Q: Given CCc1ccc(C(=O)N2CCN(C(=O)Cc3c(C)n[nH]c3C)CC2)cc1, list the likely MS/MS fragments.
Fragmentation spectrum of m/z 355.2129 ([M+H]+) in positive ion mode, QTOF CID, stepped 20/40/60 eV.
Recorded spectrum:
S (> 30 %):
133.0651
M (5–30 %):
355.2136 / 109.0765 / 105.0702 / 219.1496 / 79.0548 / 103.0547
W (≤ 5 %):
77.0392
